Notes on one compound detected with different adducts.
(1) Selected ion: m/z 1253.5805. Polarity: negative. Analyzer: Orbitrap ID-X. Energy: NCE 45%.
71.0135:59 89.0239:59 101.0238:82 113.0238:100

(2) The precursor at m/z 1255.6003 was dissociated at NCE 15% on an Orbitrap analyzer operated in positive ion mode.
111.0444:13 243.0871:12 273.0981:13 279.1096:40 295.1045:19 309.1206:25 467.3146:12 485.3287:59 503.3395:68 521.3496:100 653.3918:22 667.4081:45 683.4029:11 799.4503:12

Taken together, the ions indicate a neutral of 1254.5878 from 1253.5805 as [M-H]-; 1254.5930 from 1255.6003 as [M+H]+.
- What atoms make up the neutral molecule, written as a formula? C58H94O29
- Determine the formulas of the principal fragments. from the [M-H]- precursor, 113.0238 C5H5O3-; 101.0238 C4H5O3-; 89.0239 C3H5O3-; 71.0135 C3H3O2-
- Pathway/superclass/class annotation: Terpenoids > Triterpenoids > Oleanane triterpenoids
- Compound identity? Deapi-platycodin D3
- Structure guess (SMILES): CC1OC(OC2C(OC(=O)C34CCC(C)(C)CC3C3=CCC5C6(C)CC(O)C(OC7OC(COC8OC(CO)C(O)C(O)C8O)C(O)C(O)C7O)C(CO)(CO)C6CCC5(C)C3(C)CC4O)OCC(O)C2O)C(O)C(O)C1OC1OCC(O)C(O)C1O
- Organism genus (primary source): Platycodon
